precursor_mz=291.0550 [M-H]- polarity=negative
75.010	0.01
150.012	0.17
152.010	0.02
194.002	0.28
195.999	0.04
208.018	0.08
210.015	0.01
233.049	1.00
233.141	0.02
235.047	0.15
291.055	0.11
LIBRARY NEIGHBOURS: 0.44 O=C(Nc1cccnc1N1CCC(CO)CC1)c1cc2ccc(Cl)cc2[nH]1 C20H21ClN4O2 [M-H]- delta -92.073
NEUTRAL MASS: 292.0615
CANDIDATE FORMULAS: C14H13ClN2O3 (+2.8 ppm), C12H18ClO4P (-2.9 ppm), C6H18Cl2N6OS (-5.9 ppm), C14H16Cl2F2 (+8.8 ppm), C7H18ClFN4OS2 (+9.6 ppm); 60 CHNOPSFCl formulas within 10 ppm
FORMULA: C14H13ClN2O3
GROUPS: ester, amide, benzene ring, indole, aryl chloride
SMILES: C1(NC(=O)COC(=O)c2cc3cc(Cl)ccc3[nH]2)CC1
INSTRUMENT: Bruker timsTOF Pro 2
COLLISION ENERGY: 20 eV
CCS: 163.5
